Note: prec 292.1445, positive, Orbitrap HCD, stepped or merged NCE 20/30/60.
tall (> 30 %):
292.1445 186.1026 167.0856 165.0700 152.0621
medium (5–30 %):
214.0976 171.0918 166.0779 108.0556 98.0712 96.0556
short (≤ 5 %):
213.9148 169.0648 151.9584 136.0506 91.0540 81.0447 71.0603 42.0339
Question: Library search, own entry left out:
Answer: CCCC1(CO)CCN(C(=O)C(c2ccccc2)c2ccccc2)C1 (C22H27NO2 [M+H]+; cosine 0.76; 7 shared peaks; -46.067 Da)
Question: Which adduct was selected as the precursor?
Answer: [M+H]+
Question: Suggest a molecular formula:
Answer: C18H17N3O
Question: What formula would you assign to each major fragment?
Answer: 186.1026 C11H12N3+, 167.0856 C13H11+, 166.0779 C13H10+, 165.0700 C13H9+, 108.0556 C5H6N3+
Question: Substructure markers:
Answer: 91.0540 = benzyl/tropylium
Question: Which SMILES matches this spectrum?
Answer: c1cccc(C(C(=O)Nc2cnn(C)c2)c2ccccc2)c1
